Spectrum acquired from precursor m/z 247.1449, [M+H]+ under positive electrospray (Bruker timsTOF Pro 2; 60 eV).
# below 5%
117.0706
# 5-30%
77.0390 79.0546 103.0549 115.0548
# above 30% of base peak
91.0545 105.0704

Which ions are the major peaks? 105.0704 C8H9+; 103.0549 C8H7+; 91.0545 C7H7+; 79.0546 C6H7+; 77.0390 C6H5+. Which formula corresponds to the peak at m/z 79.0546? C6H7+. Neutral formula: C14H18N2O2. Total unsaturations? 7. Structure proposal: Cc1cc(CNC(CCO)c2ccccc2)no1.
